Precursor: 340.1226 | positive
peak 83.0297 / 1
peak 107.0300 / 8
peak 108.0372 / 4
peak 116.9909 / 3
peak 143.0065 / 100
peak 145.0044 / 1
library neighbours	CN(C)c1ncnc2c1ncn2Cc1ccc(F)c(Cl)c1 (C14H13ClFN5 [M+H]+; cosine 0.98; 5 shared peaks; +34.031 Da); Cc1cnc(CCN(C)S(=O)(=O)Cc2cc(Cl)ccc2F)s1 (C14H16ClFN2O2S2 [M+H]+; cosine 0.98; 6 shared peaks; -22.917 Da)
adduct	[M+H]+
neutral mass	339.1150
candidate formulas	C16H19ClFN3O2 (+1.0 ppm), C9H19ClFN9S (-1.0 ppm), C14H18FN5O2S (-3.5 ppm), C16H22ClN3OS (-5.6 ppm); 61 CHNOPSFCl formulas within 10 ppm
formula	C16H19ClFN3O2
precursor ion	C16H20ClFN3O2+
fragments	143.0065 C7H5ClF+; 108.0372 C7H5F+; 107.0300 C7H4F+
smiles	Cc1noc(C(NCc2cccc(Cl)c2F)C2CCOCC2)n1
instrument	Bruker timsTOF Pro 2
collision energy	60 eV
ccs	173.3
